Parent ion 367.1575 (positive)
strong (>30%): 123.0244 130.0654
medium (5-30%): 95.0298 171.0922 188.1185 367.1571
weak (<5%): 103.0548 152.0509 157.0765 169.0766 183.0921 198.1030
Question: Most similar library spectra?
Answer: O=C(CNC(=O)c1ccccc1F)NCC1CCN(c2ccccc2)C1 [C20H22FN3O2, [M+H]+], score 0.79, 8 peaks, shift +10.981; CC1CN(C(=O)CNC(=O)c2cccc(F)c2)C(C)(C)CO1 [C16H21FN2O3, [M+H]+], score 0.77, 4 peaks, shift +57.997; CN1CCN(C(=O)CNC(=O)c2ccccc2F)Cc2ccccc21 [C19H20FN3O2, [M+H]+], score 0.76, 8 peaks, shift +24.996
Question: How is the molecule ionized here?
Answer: [M+H]+
Question: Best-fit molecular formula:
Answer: C20H19FN4O2
Question: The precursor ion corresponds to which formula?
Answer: C20H20FN4O2+
Question: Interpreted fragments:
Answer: 188.1185 C11H14N3+; 171.0922 C11H11N2+; 130.0654 C9H8N+; 123.0244 C7H4FO+; 95.0298 C6H4F+
Question: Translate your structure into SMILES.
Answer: c1cccc(-n2ccnc2C)c1CNC(=O)CNC(=O)c1ccccc1F
Question: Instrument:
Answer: Bruker timsTOF Pro 2
Question: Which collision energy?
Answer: 40 eV
Question: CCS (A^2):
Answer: 180.1
